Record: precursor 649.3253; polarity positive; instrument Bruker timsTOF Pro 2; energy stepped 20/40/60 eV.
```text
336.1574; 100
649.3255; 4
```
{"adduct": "[2M+Na]+", "formula": "C19H23NO3", "fragments": "336.1574 C19H23NNaO3+"}
